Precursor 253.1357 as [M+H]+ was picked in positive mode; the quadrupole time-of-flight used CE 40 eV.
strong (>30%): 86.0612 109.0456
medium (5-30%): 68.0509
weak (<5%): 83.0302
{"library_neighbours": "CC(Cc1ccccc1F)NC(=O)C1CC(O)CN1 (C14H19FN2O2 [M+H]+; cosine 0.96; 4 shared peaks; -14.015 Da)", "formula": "C13H17FN2O2", "fragments": "109.0456 C7H6F+; 86.0612 C4H8NO+; 68.0509 C4H6N+", "diagnostic_ions": "109.0456 = fluorobenzyl", "smiles": "CN(Cc1ccc(F)cc1)C(=O)C1CC(O)CN1"}
